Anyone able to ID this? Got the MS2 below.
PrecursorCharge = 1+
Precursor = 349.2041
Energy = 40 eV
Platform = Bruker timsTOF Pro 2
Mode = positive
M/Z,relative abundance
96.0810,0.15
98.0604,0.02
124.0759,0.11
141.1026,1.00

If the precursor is [M+H]+, then M = 349.2041 - 1.0073 = 348.1968 Da.
Taking C18H25FN4O2 from the 35 candidates at 10 ppm (+1.9 ppm error, RDBE 8).
Annotated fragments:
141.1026 C7H13N2O+, loss of C11H13FN2O
124.0759 C7H10NO+, loss of C11H16FN3O
96.0810 C6H10N+, loss of C12H16FN3O2
The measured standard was 1-{1-[4-(4-fluorophenyl)piperazin-1-yl]-1-oxopropan-2-yl}pyrrolidine-3-carboxamide (C18H25FN4O2), SMILES CC(C(=O)N1CCN(c2ccc(F)cc2)CC1)N1CCC(C(N)=O)C1.
